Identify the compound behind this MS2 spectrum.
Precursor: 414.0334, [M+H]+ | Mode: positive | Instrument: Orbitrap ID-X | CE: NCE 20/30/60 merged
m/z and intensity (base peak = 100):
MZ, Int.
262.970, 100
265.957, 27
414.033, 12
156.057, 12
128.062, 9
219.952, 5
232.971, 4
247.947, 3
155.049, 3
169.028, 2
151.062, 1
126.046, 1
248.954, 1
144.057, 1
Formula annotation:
C20H16BrNO4
Molecular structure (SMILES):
COc1c(C(=O)Nc2ccc3c(c2)OCCO3)cc2ccccc2c1Br
